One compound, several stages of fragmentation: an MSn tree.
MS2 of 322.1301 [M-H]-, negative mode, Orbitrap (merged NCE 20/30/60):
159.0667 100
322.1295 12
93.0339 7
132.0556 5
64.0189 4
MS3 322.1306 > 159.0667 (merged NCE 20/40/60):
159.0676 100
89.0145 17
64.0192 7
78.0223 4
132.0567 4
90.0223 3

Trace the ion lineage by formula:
C17H16N5O2- -(C9H9NO2)-> C8H7N4-
1. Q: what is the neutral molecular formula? C17H17N5O2
2. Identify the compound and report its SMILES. c1(C2CC2)nnc2ccc(C(=O)Nc3ccc(OC)cc3C)nn12
